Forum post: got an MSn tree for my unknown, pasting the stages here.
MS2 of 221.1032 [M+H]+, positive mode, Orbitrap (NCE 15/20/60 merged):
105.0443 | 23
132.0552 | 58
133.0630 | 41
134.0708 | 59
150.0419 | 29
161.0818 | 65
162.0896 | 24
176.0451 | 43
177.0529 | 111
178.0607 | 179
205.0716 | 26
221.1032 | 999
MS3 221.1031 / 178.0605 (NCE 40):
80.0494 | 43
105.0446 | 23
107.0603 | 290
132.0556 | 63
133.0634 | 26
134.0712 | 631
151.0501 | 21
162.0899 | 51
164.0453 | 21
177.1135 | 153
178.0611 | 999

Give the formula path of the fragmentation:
C10H13N4O2+, minus C2H5N gives C8H8N3O2+
- Best-fit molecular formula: C10H12N4O2
- SMILES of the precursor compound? CN(C)c1ncnc2c1cc(C(=O)O)n2C
